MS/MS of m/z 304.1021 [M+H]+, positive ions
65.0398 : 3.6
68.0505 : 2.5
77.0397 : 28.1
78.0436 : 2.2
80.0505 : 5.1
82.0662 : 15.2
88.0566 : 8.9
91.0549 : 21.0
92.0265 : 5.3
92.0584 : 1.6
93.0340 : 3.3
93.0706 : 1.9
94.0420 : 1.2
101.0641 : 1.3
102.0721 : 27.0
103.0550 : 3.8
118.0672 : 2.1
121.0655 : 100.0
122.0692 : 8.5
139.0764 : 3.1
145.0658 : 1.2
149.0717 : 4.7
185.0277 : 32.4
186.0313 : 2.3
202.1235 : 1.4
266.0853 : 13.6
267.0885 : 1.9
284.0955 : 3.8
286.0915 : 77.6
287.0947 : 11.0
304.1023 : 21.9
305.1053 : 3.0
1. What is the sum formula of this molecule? C13H18FNO4S
2. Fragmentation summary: 286.0915 C13H17FNO3S+, 284.0955 C13H18NO4S+, 103.0550 C5H8FO+, 102.0721 C5H9FN+, 93.0340 C6H5O+, 91.0549 C4H8FO+, 88.0566 C4H7FN+, 82.0662 C5H8N+
3. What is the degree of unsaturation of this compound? 5
4. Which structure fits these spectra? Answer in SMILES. CCOc1cccc(S(=O)(=O)N2CC(F)CC2CO)c1
5. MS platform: Bruker timsTOF Pro 2
6. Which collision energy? stepped 20/40/60 eV
7. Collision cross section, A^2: 164.1
